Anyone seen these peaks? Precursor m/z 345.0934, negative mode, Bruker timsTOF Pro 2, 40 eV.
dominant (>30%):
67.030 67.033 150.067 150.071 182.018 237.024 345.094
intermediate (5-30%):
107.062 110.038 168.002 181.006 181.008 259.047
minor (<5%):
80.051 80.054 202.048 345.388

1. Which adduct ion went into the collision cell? [M-H]-
2. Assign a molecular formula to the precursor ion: C17H15ClFN4O-
3. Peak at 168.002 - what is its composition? C8H4ClFN-
4. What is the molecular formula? C17H16ClFN4O
5. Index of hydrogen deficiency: 11
6. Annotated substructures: amide, benzene ring, indole, pyrazole, aryl fluoride, aryl chloride
7. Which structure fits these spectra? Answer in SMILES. O=C(NCCc1c[nH]c2c(F)cc(Cl)cc12)c1ccnn1C1CC1
